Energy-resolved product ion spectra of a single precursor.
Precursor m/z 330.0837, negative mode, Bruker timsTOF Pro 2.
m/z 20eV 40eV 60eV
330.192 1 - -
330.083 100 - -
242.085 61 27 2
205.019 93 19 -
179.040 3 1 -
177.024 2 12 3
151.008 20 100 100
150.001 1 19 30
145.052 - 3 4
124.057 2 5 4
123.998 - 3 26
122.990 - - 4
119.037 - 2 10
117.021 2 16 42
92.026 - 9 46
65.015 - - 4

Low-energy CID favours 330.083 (C15H13FN5OS-), whereas high-energy CID favours 151.008 (C5H3N4S-).
How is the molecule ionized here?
[M-H]-
Identify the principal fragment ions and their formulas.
205.019 C8H5N4OS-, 177.024 C7H5N4S-, 151.008 C5H3N4S-, 117.021 C5HN4-
Assigned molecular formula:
C15H14FN5OS
Which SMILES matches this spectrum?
Cc1ccc(F)cc1NC(=O)C(C)Sc1ncnc2[nH]cnc12
